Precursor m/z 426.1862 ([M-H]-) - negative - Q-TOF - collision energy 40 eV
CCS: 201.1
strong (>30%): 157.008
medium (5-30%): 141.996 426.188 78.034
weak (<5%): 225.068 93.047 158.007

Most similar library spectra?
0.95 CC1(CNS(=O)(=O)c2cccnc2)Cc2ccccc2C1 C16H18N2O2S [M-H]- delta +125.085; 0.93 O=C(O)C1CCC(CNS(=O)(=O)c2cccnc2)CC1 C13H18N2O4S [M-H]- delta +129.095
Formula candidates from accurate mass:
C18H32F3N3OS2 (-1.0 ppm), C23H29N3O3S (+1.2 ppm), C14H29F4N3O7 (-1.6 ppm), C20H25N7O4 (-7.8 ppm); 120 CHNOPSFCl formulas within 10 ppm
Determine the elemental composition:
C23H29N3O3S
What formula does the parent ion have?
C23H28N3O3S-
Fragmentation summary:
157.008 C5H5N2O2S-; 141.996 C5H4NO2S-; 78.034 C5H4N-
Q: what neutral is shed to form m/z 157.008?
C18H23NO
Resolved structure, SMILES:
CC(NC(=O)C1CCN(S(=O)(=O)c2cccnc2)CC1)c1ccc2c(c1)CCCC2
Proposed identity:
1-(pyridine-3-sulfonyl)-N-[1-(5,6,7,8-tetrahydronaphthalen-2-yl)ethyl]piperidine-4-carboxamide
